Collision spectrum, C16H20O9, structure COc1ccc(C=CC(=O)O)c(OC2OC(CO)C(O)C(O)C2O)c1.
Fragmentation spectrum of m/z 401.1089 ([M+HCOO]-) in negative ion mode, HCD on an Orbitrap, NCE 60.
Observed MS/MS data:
134.037 100 C8H6O2-
149.060 88 C9H9O2-
193.050 4 C10H9O4-
133.029 3 C8H5O2-
